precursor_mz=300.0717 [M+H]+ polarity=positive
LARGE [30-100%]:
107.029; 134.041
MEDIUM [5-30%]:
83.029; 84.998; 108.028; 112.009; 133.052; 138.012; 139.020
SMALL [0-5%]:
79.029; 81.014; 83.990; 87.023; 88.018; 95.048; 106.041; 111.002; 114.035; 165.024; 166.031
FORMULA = C14H10FN5S
GROUPS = nitrile, thioether, benzene ring, pyrazole, pyrimidine, aryl fluoride
SMILES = Cn1ncc2c(SCc3cc(C#N)ccc3F)ncnc21
INSTRUMENT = Bruker timsTOF Pro 2
COLLISION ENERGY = 60 eV
CCS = 166.8
